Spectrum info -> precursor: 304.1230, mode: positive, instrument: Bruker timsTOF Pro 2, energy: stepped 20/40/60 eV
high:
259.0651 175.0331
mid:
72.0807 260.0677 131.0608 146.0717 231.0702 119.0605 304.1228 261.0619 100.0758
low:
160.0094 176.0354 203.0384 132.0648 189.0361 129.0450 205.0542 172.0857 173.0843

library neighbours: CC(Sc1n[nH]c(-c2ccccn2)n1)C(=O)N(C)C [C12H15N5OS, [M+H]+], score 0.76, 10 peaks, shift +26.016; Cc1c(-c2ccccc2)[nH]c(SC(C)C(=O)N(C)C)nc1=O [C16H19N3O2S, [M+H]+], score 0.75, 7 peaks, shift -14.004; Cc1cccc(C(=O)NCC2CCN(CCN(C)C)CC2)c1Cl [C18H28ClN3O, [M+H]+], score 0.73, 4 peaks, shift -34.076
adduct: [M+H]+
candidate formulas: C14H17N5OS (+1.1 ppm), C15H18N3O2P (+6.8 ppm), C10H17N5O6 (-7.1 ppm), C9H23FN3O3PS (-8.1 ppm); 35 CHNOPSFCl formulas within 10 ppm
formula: C14H17N5OS
fragments: 259.0651 C12H11N4OS+; 231.0702 C11H11N4S+; 203.0384 C9H7N4S+; 100.0758 C5H10NO+; 72.0807 C4H10N+
smiles: CC(Sc1nnc2n(C)c3ccccc3n12)C(=O)N(C)C
